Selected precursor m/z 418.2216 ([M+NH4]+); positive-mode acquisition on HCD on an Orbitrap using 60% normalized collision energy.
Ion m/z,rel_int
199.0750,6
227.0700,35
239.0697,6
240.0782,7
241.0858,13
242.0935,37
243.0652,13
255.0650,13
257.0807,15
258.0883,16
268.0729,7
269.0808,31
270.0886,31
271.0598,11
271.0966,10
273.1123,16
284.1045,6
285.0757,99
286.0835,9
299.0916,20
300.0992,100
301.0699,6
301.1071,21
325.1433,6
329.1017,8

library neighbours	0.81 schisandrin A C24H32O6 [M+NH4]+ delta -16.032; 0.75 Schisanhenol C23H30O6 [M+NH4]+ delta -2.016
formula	C23H28O6
precursor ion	C23H32NO6+
class	Phenylpropanoids and polyketides > Tannins > Hydrolyzable tannins
np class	Shikimates and Phenylpropanoids / Lignans
smiles	COc1cc2c(c(OC)c1OC)-c1c(cc3c(c1OC)OCO3)CC(C)C(C)C2
name	Schisandrin B
main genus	Schisandra
